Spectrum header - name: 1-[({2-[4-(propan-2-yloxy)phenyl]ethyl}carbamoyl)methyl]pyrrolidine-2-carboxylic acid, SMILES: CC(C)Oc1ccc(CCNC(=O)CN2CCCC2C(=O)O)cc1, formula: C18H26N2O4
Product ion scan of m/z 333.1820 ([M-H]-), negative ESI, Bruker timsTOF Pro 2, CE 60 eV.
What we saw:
Big peaks [30-100%] | 106.0428	126.0562
Mid-size peaks [5-30%] | 114.0545	110.0614	153.0683	97.0408	119.0502	111.0216
Ion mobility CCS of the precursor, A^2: 182.7
